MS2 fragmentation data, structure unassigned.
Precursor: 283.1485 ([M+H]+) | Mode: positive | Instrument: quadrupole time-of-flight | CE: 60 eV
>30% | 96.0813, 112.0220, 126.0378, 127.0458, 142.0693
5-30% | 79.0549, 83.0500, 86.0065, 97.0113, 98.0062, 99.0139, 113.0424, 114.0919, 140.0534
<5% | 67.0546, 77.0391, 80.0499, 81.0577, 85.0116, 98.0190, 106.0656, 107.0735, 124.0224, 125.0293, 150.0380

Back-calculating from [M+H]+, 283.1485 - 1.0073 yields a neutral mass of 282.1412 Da.
Candidates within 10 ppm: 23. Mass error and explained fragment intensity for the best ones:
C11H23FN2O3S -0.4 ppm, 58%
C7H22N8S2 +1.2 ppm, 55%
C14H22N2O2S +3.6 ppm, 99%
C7H19FN8OS +9.1 ppm, 96%
C9H20F2N6S -9.2 ppm, 93%
Rather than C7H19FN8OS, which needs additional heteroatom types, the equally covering C14H22N2O2S is selected (+3.6 ppm, RDBE 5).
Explained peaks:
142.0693 C7H12NS+, loss of C7H11NO2
140.0534 C7H10NS+, loss of C7H13NO2
127.0458 C6H9NS+, loss of C8H14NO2
126.0378 C6H8NS+, loss of C8H15NO2
96.0813 C6H10N+, loss of C8H13NO2S
Identified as 4-tert-butyl-N-[(1R,2R)-2-hydroxycyclopentyl]-N-methyl-1,3-thiazole-5-carboxamide (C14H22N2O2S); SMILES: CC(C)(C)c1ncsc1C(=O)N(C)C1CCCC1O
